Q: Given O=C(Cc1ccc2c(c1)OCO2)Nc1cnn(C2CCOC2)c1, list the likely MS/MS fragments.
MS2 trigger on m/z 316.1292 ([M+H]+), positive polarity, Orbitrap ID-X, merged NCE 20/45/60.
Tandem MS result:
<x>316.129 135.044 71.049 84.055 246.087 154.097 43.054 41.039 124.087</x>
<rel>100.0 41.0 23.8 18.0 9.3 4.9 4.5 3.4 2.2</rel>
<ion>"C16H18N3O4+" "C8H7O2+" "C4H7O+" "C3H6N3+" "C12H12N3O3+" "C7H12N3O+" "C3H7+" "C3H5+" "C6H10N3+"</ion>
